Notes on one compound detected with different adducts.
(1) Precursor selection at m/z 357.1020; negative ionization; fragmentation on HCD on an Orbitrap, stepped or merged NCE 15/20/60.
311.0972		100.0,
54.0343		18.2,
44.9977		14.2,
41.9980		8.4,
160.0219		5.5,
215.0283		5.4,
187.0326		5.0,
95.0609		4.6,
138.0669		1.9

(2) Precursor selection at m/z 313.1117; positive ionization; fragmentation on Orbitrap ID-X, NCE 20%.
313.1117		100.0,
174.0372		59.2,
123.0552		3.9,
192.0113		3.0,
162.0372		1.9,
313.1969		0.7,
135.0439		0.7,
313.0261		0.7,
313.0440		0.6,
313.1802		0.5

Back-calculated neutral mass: 312.1038 from 357.1020 as [M+HCOO]-; 312.1044 from 313.1117 as [M+H]+.
Question: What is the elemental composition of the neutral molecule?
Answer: C16H16N4OS
Question: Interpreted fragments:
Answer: from the [M+HCOO]- precursor, 311.0972 C16H15N4OS-, 215.0283 C11H7N2OS-, 187.0326 C10H7N2S-, 160.0219 C9H6NS-, 41.9980 CNO-
Question: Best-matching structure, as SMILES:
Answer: Cc1cc(C(=O)NCc2cccnc2-c2ccsc2)n(C)n1
